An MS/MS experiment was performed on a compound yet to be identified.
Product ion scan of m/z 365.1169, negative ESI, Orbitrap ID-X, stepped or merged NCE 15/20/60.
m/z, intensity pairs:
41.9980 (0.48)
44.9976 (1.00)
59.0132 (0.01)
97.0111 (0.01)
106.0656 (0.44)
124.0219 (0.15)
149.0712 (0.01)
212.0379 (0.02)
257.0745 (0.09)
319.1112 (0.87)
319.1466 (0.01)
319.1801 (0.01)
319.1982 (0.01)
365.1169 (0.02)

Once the [M+HCOO]- adduct is accounted for, M = 365.1169 - 44.9982 = 320.1187 Da.
29 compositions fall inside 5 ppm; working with C16H20N2O3S (-2.4 ppm; RDBE 8).
Interpreting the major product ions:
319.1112 C16H19N2O3S-, loss of formic acid from the adduct (CH2O2)
257.0745 C14H13N2OS-, loss of C3H8O4
124.0219 C6H6NS-, loss of C11H15NO5
106.0656 C7H8N-, loss of C10H13NO5S
41.9980 CNO-, loss of C16H21NO4S; cyanate
Correct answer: Cc1ccccc1NC(=O)NCC(OCCO)c1cccs1 with formula C16H20N2O3S
